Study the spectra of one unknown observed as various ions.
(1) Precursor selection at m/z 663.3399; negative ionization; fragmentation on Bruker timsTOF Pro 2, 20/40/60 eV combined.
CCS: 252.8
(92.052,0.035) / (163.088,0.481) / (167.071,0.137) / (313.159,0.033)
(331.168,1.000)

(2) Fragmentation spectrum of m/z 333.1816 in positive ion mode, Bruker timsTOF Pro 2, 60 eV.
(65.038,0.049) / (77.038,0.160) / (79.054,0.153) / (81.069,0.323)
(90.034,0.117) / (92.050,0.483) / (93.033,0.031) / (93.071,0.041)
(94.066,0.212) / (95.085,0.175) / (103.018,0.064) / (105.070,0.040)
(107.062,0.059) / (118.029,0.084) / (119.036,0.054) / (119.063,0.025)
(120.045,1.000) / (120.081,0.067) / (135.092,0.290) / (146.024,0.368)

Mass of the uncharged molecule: 332.1736 from 663.3399 as [2M-H]-, 332.1743 from 333.1816 as [M+H]+.
{"formula": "C18H24N2O4", "fragments": "from the [2M-H]- precursor, 331.168 C18H23N2O4-; 167.071 C9H11O3-; 163.088 C9H11N2O-; 92.052 C6H6N-", "smiles": "CCNC(=O)c1ccc(NC(=O)CC2(C(=O)O)CCCCC2)cc1"}
